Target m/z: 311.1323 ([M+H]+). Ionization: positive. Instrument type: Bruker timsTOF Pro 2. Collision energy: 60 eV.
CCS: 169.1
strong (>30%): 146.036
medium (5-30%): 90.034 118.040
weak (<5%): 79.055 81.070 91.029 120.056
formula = C14H16F2N4O2
smiles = C1(NC(=O)c2cnn3ncccc23)CCCCC1OC(F)F
